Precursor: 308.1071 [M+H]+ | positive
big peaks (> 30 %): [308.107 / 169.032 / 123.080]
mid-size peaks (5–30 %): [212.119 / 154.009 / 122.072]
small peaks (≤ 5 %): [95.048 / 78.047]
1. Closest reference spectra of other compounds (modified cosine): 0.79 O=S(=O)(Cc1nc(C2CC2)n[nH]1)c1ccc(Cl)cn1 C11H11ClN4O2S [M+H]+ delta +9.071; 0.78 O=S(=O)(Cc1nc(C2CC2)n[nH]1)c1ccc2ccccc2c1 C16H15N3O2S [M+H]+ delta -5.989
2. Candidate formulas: C9H12F3N7O2 (-2.1 ppm), C14H17N3O3S (+2.5 ppm), C11H21N3O3S2 (-8.5 ppm), C14H14FN3O4 (+9.7 ppm); 45 CHNOPSFCl formulas within 10 ppm
3. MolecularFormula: C14H17N3O3S
4. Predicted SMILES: C1(c2n[nH]c(CS(=O)(=O)c3ccc(COC)cc3)n2)CC1
5. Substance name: 3-cyclopropyl-5-{[4-(methoxymethyl)benzenesulfonyl]methyl}-1H-1,2,4-triazole
6. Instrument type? Bruker timsTOF Pro 2
7. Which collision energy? 20/40/60 eV combined
8. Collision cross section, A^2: 175.6
